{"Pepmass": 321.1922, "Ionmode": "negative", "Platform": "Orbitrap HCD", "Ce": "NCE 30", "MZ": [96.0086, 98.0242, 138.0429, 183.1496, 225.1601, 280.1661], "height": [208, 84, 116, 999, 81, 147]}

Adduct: [M-H]-
Neutral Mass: 322.2005
Formula: C16H26N4O3
Fragments: 280.1661 C14H22N3O3-; 183.1496 C10H19N2O-; 138.0429 C6H6N2O2-
Smiles: Cc1noc(C)c1NC(=O)N1CCCC(CNC(=O)C(C)C)C1
Name: N-(3,5-dimethyl-1,2-oxazol-4-yl)-3-[(2-methylpropanamido)methyl]piperidine-1-carboxamide
